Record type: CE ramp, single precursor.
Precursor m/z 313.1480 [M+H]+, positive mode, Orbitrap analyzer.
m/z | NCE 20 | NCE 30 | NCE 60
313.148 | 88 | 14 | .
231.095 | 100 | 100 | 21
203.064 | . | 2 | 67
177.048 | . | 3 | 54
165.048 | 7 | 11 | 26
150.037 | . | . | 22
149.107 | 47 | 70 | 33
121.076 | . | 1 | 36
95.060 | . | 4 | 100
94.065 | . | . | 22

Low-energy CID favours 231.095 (C13H15N2S+), whereas high-energy CID favours 95.060 (C5H7N2+).
- what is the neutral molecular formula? C17H20N4S
- Structural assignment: c12cccc(C)c1nc(N1CCCCC1c1cnn(C)c1)s2
